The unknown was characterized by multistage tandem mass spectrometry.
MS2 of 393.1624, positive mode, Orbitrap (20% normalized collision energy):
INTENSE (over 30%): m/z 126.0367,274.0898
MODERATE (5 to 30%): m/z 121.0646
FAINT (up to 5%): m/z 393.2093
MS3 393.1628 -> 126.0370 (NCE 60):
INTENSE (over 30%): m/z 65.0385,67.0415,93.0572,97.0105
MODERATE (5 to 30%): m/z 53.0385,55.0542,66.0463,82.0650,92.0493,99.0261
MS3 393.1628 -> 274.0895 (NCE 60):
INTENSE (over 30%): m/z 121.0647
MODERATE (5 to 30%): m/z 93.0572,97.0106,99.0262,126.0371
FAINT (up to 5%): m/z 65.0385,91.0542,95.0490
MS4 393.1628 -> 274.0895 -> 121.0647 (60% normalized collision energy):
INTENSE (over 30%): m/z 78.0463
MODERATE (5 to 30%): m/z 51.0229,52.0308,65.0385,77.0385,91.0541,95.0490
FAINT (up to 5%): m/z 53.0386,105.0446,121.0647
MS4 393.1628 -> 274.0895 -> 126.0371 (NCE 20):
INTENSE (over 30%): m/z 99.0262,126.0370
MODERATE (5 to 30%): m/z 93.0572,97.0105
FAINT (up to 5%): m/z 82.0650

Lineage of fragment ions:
C23H25N2O2S+ -(C17H17NO2)-> C6H8NS+
C23H25N2O2S+ -(C8H9N)-> C15H16NO2S+ -(C7H7NOS)-> C8H9O+
C23H25N2O2S+ -(C8H9N)-> C15H16NO2S+ -(C9H8O2)-> C6H8NS+
By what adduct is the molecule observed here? [M+H]+
Molecular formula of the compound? C23H24N2O2S
Can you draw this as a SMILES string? c1cc(OC)ccc1CC(=O)NCC(c1cccs1)N1CCc2ccccc21
